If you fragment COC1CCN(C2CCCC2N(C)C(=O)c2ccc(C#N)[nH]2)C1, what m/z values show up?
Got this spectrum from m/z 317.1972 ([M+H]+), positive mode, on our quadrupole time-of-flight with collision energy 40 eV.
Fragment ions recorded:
LARGE (> 30 %)	98.0966; 150.0663; 216.1134
MEDIUM (5–30 %)	67.0542; 93.0448; 119.0242; 168.1384
